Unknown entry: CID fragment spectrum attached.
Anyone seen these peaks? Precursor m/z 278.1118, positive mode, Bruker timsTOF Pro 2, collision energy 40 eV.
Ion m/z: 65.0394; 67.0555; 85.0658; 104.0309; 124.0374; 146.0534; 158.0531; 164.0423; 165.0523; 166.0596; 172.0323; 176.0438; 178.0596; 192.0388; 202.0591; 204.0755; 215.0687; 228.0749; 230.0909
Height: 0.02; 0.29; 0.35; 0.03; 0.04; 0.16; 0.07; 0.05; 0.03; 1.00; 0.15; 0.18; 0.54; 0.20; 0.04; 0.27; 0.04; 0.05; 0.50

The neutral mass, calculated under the [M+H]+ assumption, is 278.1118 - 1.0073 = 277.1045 Da.
Elemental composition C11H14F3N3O2 (+2.6 ppm, RDBE 5), picked from 19 formulas within 10 ppm.
Explained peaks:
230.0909 C10H11F3N3+, loss of CH4O2
178.0596 C6H7F3N3+, loss of C5H8O2
166.0596 C5H7F3N3+, loss of C6H8O2
85.0658 C5H9O+, loss of C6H6F3N3O
67.0555 C5H7+, loss of C6H8F3N3O2
Everything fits O=C(Nc1cc(C(F)(F)F)n(C)n1)C1CCCOC1, a C11H14F3N3O2 molecule.
